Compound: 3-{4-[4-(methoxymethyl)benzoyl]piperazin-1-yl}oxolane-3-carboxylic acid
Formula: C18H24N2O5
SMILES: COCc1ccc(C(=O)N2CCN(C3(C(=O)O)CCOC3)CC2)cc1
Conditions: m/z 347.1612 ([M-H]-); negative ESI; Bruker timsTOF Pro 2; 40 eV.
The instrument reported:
82.067 100 C5H8N-
94.066 9 C6H8N-
121.065 13 C8H9O-
163.077 16 C10H11O2-
164.071 6 C9H10NO2-
176.071 4 C10H10NO2-
190.088 37 C11H12NO2-
204.103 12 C12H14NO2-
218.118 6 C13H16NO2-
230.119 4 C14H16NO2-
233.129 13 C13H17N2O2-
273.162 36 C16H21N2O2-
Ion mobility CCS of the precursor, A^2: 194.8
